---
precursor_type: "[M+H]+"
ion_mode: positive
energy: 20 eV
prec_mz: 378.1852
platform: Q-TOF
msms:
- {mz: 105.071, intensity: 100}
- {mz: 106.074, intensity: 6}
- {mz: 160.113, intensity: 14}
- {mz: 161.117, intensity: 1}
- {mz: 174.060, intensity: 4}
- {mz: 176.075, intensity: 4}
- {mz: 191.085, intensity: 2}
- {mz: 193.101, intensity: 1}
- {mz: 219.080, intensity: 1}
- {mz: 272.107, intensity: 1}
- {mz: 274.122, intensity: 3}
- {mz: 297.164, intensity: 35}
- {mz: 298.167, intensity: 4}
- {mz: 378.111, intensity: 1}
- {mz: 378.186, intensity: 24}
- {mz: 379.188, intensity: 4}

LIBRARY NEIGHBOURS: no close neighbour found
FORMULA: C19H27N3O3S
FRAGMENTS: 176.075 C7H14NO2S+; 174.060 C7H12NO2S+; 160.113 C11H14N+; 105.071 C8H9+
SMILES: c1cc(C)ccc1CN(CC#C)C(=O)NC1CCN(S(=O)(=O)CC)CC1
